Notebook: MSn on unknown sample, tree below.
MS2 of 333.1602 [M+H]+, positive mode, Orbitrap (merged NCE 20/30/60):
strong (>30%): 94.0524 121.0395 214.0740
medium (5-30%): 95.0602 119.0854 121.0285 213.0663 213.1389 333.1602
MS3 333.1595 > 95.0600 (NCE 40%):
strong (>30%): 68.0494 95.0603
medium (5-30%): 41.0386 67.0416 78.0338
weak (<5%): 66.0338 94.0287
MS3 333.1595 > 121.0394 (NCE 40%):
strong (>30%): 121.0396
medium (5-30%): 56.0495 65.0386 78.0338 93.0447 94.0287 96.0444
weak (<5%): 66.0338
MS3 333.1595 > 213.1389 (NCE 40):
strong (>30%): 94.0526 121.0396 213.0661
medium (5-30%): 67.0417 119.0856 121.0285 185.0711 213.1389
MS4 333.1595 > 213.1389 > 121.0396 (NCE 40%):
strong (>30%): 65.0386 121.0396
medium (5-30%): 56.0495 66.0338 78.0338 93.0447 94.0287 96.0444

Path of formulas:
C21H21N2O2+ -(C16H14O2)-> C5H7N2+
C21H21N2O2+ -(C15H16O)-> C6H5N2O+
Formula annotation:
C21H20N2O2
What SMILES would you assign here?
CCc1ccccc1COc1ccccc1C(=O)Nc1cccnc1
What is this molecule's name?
Ly93
